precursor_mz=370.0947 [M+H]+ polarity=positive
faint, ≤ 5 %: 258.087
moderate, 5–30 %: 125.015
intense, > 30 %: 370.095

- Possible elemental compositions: C9H14ClF2N9O3 (-0.5 ppm), C17H20FNO3S2 (+1.5 ppm), C19H16ClN3O3 (-1.6 ppm), C11H13FN9O3P (+3.0 ppm); 61 CHNOPSFCl formulas within 5 ppm
- Give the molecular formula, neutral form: C19H16ClN3O3
- What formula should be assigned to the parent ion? C19H17ClN3O3+
- Give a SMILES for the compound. n1(-c2ccc3c(c2)OCCO3)ccnc(NCc2ccccc2Cl)c1=O
- Instrument: Orbitrap ID-X
- Collision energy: NCE 20%
